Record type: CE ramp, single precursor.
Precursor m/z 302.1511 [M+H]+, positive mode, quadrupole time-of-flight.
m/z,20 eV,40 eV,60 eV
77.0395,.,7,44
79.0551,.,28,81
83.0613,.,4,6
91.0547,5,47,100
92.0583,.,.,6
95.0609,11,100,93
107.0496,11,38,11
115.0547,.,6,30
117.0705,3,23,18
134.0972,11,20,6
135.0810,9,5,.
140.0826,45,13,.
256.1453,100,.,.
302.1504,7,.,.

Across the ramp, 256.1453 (C15H18N3O+) is the base peak at the low end and 91.0547 (C7H7+) at the high end.
- Elemental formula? C16H19N3O3
- What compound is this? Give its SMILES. CCC(NC(=O)Cn1cc(C)cn1)(C(=O)O)c1ccccc1
